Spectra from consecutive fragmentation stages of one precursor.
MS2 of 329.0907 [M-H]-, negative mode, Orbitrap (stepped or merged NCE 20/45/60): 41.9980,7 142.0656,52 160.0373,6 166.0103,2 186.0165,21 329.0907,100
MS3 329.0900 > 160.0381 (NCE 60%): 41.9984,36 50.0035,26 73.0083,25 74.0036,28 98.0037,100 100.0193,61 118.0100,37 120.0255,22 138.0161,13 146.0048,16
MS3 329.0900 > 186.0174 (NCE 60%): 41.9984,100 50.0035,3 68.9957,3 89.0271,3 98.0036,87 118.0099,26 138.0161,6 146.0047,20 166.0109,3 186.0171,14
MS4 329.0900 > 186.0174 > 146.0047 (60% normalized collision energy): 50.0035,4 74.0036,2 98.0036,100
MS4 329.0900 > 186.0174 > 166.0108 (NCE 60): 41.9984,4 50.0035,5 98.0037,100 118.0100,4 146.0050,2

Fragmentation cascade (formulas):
C18H12F3N2O- -(C11H7NO)-> C7H5F3N-
C18H12F3N2O- -(C10H9N)-> C8H3F3NO- -(F2H2)-> C8HFNO-
C18H12F3N2O- -(C10H9N)-> C8H3F3NO- -(FH)-> C8H2F2NO-
{"formula": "C18H13F3N2O", "smiles": "c1cccc2cc(C(=O)Nc3ccc(C(F)(F)F)cc3)c(C)nc12"}
